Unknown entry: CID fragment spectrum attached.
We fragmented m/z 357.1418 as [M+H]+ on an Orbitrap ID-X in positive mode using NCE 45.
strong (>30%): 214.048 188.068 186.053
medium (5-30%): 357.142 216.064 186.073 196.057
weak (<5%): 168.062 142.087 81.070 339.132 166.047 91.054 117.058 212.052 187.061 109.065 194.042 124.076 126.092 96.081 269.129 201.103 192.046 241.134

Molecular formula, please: C17H19F3N2O3
Structure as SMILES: C(=O)(c1cc(C2CC2)nc(C(F)(F)F)c1)N1CCCC(CC(=O)O)C1
Annotated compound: 2-{1-[2-cyclopropyl-6-(trifluoromethyl)pyridine-4-carbonyl]piperidin-3-yl}acetic acid
